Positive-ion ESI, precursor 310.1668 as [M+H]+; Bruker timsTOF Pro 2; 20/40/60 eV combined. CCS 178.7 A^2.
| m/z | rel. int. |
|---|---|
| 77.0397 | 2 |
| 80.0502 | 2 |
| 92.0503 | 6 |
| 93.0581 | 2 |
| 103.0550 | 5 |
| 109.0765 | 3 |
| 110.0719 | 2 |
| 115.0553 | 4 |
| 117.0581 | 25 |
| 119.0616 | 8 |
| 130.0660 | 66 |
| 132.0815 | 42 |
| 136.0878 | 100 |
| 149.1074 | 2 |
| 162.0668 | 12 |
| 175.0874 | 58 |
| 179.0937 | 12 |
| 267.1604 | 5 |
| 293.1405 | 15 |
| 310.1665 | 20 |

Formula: C17H19N5O
Smiles: O=C(Nc1ccc(C2CC2)nn1)NC(c1ccncc1)C1CC1
